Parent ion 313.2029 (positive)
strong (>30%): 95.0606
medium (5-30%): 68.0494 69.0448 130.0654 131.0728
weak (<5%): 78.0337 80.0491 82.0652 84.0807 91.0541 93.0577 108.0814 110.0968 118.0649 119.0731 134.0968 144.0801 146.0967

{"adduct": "[M+H]+", "candidate_formulas": "C15H25FN4O2 (-1.7 ppm), C18H24N4O (+2.0 ppm), C17H28O5 (+6.2 ppm), C15H28N4OS (-8.8 ppm); 20 CHNOPSFCl formulas within 10 ppm", "formula": "C18H24N4O", "fragments": "95.0606 C5H7N2+; 69.0448 C3H5N2+; 68.0494 C4H6N+", "smiles": "Cc1cccc(NC2CCN(C(=O)C(C)n3cccn3)CC2)c1", "instrument": "Bruker timsTOF Pro 2", "collision_energy": "60 eV", "ccs": "173.1"}
